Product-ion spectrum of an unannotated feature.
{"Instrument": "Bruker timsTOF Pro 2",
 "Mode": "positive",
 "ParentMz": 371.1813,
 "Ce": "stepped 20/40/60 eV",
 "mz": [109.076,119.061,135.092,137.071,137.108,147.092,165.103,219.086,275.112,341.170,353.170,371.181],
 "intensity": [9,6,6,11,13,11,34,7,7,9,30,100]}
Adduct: [M+H]+
Formula: C16H21F3N6O
Smiles: CCn1ccnc1C1OCCC1Nc1nc(N(C)C)cc(C(F)(F)F)n1
